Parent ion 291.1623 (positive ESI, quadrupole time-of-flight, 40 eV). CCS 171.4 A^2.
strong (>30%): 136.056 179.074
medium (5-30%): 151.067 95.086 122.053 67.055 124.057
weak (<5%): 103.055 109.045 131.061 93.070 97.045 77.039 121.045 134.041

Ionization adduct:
[M+H]+
Exact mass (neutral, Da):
290.1543
Top-ranked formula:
C15H19FN4O
Fragment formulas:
179.074 C8H8FN4+, 109.045 C7H6F+, 97.045 C6H6F+, 95.086 C7H11+, 93.070 C7H9+, 67.055 C5H7+
rdbe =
8
Contained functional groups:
alcohol, benzene ring, aryl fluoride
Proposed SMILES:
c1(C)cc(-c2nnn(CC3(O)CCCCC3)n2)ccc1F
